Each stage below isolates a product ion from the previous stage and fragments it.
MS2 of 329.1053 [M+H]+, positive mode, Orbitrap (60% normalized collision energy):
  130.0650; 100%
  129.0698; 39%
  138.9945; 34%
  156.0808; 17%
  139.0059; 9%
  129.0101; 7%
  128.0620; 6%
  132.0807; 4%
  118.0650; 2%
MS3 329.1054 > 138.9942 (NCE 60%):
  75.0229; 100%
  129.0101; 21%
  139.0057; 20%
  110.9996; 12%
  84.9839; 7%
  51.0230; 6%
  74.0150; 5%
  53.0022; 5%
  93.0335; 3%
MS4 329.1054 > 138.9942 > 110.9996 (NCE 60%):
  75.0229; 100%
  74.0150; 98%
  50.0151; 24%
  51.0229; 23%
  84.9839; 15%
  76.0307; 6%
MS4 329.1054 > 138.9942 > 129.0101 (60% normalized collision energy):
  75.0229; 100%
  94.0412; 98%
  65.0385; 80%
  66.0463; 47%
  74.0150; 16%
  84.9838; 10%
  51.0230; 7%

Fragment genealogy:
C18H18ClN2O2+ -(C11H14N2O)-> C7H4ClO+ -(CO)-> C6H4Cl+
- What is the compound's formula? C18H17ClN2O2
- Propose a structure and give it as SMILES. O=C(NC(CO)Cc1c[nH]c2ccccc12)c1ccc(Cl)cc1
